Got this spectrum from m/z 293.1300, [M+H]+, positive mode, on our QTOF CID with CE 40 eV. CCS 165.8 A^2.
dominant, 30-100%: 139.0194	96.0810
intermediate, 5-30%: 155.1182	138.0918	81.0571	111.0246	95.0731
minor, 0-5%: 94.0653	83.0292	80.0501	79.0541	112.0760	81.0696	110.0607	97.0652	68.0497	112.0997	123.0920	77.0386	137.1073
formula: C15H17FN2O3
fragments: 155.1182 C8H15N2O+; 139.0194 C7H4FO2+; 138.0918 C8H12NO+; 96.0810 C6H10N+; 81.0571 C5H7N+
smiles: Cc1noc(C)c1CC(C)NC(=O)c1ccc(F)cc1O
